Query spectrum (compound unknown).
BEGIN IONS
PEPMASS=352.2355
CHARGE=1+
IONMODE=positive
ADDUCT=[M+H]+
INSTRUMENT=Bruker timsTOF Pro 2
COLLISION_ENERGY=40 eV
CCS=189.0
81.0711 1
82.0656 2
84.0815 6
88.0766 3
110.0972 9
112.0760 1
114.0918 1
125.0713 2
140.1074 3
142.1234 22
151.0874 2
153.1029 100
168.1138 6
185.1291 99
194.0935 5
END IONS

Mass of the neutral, [M+H]+ basis: 352.2355 - 1.0073 = 351.2282 Da
The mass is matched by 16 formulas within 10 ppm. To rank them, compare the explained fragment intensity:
C17H29N5O3 +3.4 ppm, 100%
C14H30FN5O4 +0.1 ppm, 99%
C11H30N9O2P +6.3 ppm, 98%
Assigned: C17H29N5O3; ppm error +3.4; rings + double bonds 6.
Annotated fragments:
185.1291 C9H17N2O2+, loss of C8H13N3O
153.1029 C8H13N2O+, loss of C9H17N3O2
142.1234 C8H16NO+, loss of C9H14N4O2
110.0972 C7H12N+, loss of C10H18N4O3
84.0815 C5H10N+, loss of C12H20N4O3; tetrahydropyridinium (piperidine type)
Substructure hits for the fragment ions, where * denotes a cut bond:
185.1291 *C(=O)NC1CCN(CCOC)CC1
142.1234 *C1CCN(CCOC)CC1
110.0972 *CCN1CCC(*)CC1
Structure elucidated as COCCN1CCC(NC(=O)N2CCC(c3nc(C)no3)CC2)CC1; its formula is C17H29N5O3.
